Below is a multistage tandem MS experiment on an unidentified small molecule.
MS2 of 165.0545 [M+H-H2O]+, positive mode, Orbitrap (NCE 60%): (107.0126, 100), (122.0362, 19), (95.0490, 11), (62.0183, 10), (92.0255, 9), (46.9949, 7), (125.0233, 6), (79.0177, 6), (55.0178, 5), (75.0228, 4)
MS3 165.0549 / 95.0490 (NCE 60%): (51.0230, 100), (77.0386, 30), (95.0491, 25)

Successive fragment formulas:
C9H9O3+, minus C3H2O2 gives C6H7O+
Neutral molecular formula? C9H10O4
Title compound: 2,6-DIMETHOXYBENZOIC ACID
Suggested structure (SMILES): COc1cccc(OC)c1C(=O)O
